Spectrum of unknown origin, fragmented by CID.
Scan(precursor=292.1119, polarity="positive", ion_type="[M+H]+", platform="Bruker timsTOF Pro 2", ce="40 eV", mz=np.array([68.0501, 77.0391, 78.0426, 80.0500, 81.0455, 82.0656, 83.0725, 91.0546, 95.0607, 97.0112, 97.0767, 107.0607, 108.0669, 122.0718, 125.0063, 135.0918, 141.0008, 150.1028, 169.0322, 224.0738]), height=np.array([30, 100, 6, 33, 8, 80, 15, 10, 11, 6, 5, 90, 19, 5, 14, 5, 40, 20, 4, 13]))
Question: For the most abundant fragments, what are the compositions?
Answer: 141.0008 C6H5O2S+, 107.0607 C6H7N2+, 82.0656 C5H8N+, 80.0500 C5H6N+, 77.0391 C6H5+
Question: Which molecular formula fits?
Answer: C14H17N3O2S
Question: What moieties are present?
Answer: tertiary amine; benzene ring; pyrazole
Question: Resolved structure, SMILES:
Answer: O=S(=O)(CCN1CC(n2cccn2)C1)c1ccccc1
